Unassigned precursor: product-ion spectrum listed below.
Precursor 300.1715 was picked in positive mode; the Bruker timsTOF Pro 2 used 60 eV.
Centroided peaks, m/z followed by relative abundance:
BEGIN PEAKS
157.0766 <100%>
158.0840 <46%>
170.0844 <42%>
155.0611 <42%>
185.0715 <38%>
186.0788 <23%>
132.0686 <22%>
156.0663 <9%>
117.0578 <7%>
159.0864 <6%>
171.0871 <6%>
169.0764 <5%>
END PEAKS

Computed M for [M+H]+: 300.1715 - 1.0073 = 299.1642
Candidates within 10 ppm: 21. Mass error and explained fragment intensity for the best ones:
C10H21N9S +0.5 ppm, 21%
C8H23FN7O2P +2.5 ppm, 64%
C17H21N3O2 +2.8 ppm, 87%
C10H18FN9O +8.0 ppm, 56%
C12H19F2N7 -9.3 ppm, 34%
We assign C17H21N3O2, which fits the MS/MS peaks best (+2.8 ppm; RDBE = 9).
Peak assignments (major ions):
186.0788 C11H10N2O+, loss of C6H12NO
185.0715 C11H9N2O+, loss of C6H13NO
170.0844 C11H10N2+, loss of C6H12NO2
169.0764 C11H9N2+, loss of C6H13NO2
158.0840 C10H10N2+, loss of C7H12NO2
157.0766 C10H9N2+, loss of C7H13NO2
155.0611 C10H7N2+, loss of C7H15NO2
117.0578 C8H7N+, loss of C9H15N2O2
Fragment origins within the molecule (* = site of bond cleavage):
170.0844 *c1ccc(C(*)c2nccn2C)cc1
169.0764 *c1ccc(C(*)c2nccn2C)cc1
The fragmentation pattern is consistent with C=CCCC(=O)NC(c1ccc(OC)cc1)c1nccn1C, formula C17H21N3O2.
